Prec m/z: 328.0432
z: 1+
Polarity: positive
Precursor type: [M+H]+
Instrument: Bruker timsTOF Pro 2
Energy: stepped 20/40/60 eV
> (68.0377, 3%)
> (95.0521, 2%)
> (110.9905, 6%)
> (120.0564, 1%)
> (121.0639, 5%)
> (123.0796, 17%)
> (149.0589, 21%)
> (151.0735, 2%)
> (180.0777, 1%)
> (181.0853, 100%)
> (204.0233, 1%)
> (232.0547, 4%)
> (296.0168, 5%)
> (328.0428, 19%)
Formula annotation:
C12H13N3O4S2
What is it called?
methyl 2-(thiophene-2-sulfonamido)-5H,6H,7H-pyrrolo[1,2-a]imidazole-3-carboxylate
Can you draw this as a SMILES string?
c12nc(NS(=O)(=O)c3cccs3)c(C(=O)OC)n1CCC2
